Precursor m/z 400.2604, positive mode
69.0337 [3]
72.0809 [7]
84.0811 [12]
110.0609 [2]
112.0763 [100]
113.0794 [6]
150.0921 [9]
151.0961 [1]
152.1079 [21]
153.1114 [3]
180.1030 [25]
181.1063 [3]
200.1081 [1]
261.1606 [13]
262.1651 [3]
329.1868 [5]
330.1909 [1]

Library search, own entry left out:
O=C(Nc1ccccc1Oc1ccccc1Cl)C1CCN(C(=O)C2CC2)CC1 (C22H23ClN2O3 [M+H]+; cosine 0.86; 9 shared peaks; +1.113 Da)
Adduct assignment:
[M+H]+
Possible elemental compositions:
C21H38NO4P (-1.8 ppm), C23H33N3O3 (+2.3 ppm), C18H34ClN7O (+4.5 ppm); 45 CHNOPSFCl formulas within 10 ppm
Which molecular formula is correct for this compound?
C23H33N3O3
Ion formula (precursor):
C23H34N3O3+
Precursor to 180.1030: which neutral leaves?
C13H20N2O
Signature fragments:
84.0811 = tetrahydropyridinium (piperidine type)
Candidate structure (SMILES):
COc1cccc(C(CNC(=O)C2CCN(C(=O)C3CC3)CC2)N2CCCC2)c1
Known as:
1-cyclopropanecarbonyl-N-[2-(3-methoxyphenyl)-2-(pyrrolidin-1-yl)ethyl]piperidine-4-carboxamide
Instrument:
Bruker timsTOF Pro 2
Energy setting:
40 eV
CCS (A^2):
190.9
